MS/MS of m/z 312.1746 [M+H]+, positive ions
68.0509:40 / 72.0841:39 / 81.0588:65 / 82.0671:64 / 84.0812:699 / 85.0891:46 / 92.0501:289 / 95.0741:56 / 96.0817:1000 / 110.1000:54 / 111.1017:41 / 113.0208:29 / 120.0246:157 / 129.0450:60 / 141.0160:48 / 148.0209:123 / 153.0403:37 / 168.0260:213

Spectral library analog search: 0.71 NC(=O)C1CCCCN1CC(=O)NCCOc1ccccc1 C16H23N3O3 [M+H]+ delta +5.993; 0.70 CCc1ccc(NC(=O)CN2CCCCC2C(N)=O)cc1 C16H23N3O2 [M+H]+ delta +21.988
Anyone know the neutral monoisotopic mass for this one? 311.1667
Formula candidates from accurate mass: C15H25N3O2S (+1.8 ppm), C13H27FNO4P (+3.7 ppm), C14H30ClNO2S (-4.0 ppm), C12H24ClF2N5 (-4.8 ppm); 25 CHNOPSFCl formulas within 10 ppm
What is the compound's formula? C15H25N3O2S
Formula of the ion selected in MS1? C15H26N3O2S+
Identify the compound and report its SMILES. CCN(CCCN1CCCC1)S(=O)(=O)c1cnccc1C
Compound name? N-ethyl-4-methyl-N-[3-(pyrrolidin-1-yl)propyl]pyridine-3-sulfonamide
Instrument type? Bruker timsTOF Pro 2
Energy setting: 60 eV
